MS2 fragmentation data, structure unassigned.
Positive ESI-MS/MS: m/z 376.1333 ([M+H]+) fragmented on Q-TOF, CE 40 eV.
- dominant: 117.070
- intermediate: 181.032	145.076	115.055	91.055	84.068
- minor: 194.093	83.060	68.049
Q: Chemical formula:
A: C18H21N3O4S
Q: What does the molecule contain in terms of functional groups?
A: amide, sulfonamide, benzene ring, piperazine
Q: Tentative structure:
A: S(=O)(=O)(c1ccc2c(c1)CCC2)N1CCN(C(=O)c2cc(C)no2)CC1
Q: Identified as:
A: 1-(2,3-dihydro-1H-indene-5-sulfonyl)-4-(3-methyl-1,2-oxazole-5-carbonyl)piperazine
